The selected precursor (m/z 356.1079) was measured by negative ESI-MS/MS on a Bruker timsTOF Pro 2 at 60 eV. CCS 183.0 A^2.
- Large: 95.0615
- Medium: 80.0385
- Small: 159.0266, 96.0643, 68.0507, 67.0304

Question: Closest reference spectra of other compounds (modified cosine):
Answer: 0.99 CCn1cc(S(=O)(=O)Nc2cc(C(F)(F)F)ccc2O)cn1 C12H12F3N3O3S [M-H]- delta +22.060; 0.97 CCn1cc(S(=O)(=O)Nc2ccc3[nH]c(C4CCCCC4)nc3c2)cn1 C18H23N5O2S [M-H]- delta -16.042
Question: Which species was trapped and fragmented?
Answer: [M-H]-
Question: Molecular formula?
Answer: C18H19N3O3S
Question: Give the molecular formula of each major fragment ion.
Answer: 95.0615 C5H7N2-, 80.0385 C4H4N2-, 67.0304 C3H3N2-
Question: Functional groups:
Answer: phenol; aniline nitrogen; sulfonamide; benzene ring; pyrazole
Question: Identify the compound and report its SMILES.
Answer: CCn1cc(S(=O)(=O)Nc2cc(Cc3ccccc3)ccc2O)cn1
